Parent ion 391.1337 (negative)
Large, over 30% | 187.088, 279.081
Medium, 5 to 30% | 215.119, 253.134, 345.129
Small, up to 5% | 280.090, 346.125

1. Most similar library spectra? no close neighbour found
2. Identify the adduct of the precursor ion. [M+HCOO]-
3. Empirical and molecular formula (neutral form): C18H22N2O3S
4. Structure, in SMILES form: Cc1ccc(NC(=O)C2CC3C=CC2C3)cc1N1CCCS1(=O)=O
5. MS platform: Bruker timsTOF Pro 2
6. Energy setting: 40 eV
7. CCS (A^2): 194.3
